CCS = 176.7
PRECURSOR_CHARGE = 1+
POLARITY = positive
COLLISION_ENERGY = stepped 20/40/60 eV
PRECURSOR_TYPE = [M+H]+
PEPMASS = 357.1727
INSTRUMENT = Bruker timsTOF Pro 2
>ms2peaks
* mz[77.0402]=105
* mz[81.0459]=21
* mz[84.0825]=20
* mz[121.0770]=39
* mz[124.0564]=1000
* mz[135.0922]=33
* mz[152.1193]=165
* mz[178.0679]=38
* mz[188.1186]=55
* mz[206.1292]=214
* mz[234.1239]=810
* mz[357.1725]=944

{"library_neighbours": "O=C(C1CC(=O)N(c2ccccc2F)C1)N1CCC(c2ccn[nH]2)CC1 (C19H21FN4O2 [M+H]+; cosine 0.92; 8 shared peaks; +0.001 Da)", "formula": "C19H21FN4O2", "smiles": "O=C(C1CC(=O)N(c2ccccc2F)C1)N1CCC(c2cn[nH]c2)CC1"}
